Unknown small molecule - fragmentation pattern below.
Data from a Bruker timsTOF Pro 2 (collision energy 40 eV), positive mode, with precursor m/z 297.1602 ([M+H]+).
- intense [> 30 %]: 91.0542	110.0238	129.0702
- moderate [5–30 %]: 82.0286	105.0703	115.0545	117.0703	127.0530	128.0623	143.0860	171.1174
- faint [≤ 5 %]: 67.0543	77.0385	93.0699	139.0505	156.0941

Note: [M+H]+ assumed; M = 297.1602 - 1.0073 = 296.1529 Da.
We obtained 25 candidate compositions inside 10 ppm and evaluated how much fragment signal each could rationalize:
C18H20N2O2 +1.5 ppm, 98%
C15H21FN2O3 -2.4 ppm, 98%
C11H17FN8O +6.7 ppm, 73%
C15H24N2O2S -9.9 ppm, 98%
Tie-break: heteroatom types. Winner C18H20N2O2 (+1.5 ppm, RDBE 10); runner-up C15H21FN2O3 needs more element kinds.
How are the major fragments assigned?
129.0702 C10H9+, loss of C8H12N2O2
117.0703 C9H9+, loss of C9H12N2O2
110.0238 C5H4NO2+, loss of C13H17N
91.0542 C7H7+, loss of C11H14N2O2
82.0286 C4H4NO+, loss of C14H17NO
Annotation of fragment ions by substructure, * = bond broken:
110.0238 *C(=O)Cc1ccon1
82.0286 *Cc1ccon1
All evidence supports C18H20N2O2 with the connectivity O=C(Cc1ccon1)N1CC2CCCCC21c1ccccc1.
